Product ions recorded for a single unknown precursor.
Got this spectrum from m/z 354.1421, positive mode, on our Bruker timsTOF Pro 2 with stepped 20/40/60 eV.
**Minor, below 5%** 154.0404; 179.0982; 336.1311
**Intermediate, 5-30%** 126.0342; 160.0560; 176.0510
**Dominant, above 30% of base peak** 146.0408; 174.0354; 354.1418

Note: [M+H]+ assumed; M = 354.1421 - 1.0073 = 353.1348 Da.
Accurate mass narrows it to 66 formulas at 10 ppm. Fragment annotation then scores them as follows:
C15H15N9O2 -0.1 ppm, 100%
C17H18F3N3O2 -0.8 ppm, 100%
C18H22F2NO2P -2.3 ppm, 100%
C20H17F2N3O +2.4 ppm, 100%
C12H16FN9O3 -3.4 ppm, 100%
On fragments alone C20H17F2N3O and C15H15N9O2 are a draw. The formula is C20H17F2N3O (+2.4 ppm, RDBE 13).
Diagnostic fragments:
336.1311 C20H16F2N3+, loss of water (H2O)
176.0510 C10H7FNO+, loss of C10H11FN2
174.0354 C10H5FNO+, loss of C10H13FN2
160.0560 C10H7FN+, loss of C10H11FN2O
126.0342 C9H4N+, loss of C11H14F2N2O
Pieces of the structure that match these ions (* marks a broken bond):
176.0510 *C(=O)c1cc(F)cc2cccnc12
174.0354 *C(=O)c1cc(F)cc2cccnc12
126.0342 *c1cc(*)c2ncccc2c1
Formula C20H17F2N3O - structure c1(C(=O)Nc2c(F)cccc2N2CCCC2)cc(F)cc2cccnc12.
